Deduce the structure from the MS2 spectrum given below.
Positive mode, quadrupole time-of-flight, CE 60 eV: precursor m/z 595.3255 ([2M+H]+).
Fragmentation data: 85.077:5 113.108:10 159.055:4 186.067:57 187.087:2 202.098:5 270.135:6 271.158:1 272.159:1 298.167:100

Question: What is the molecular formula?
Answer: C16H19N5O
Question: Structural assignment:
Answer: Cc1ccc(-n2cnnc2)c(C(=O)N2CCN3CCC2C3)c1
Question: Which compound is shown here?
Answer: 4-[5-methyl-2-(4H-1,2,4-triazol-4-yl)benzoyl]-1,4-diazabicyclo[3.2.1]octane
